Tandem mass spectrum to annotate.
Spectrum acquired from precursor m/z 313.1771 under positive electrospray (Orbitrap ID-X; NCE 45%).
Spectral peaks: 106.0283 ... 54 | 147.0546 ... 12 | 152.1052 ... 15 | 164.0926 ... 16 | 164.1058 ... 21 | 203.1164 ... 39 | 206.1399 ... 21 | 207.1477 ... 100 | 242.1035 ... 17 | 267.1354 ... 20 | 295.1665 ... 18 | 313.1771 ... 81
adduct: [M+H]+
neutral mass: 312.1699
precursor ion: C16H21N6O+
fragments: 207.1477 C10H17N5+, 203.1164 C10H13N5+, 106.0283 C6H4NO+
formula: C16H20N6O
smiles: c1ccncc1C(=O)Nc1cnc(N2CCCC2)nc1N(C)C
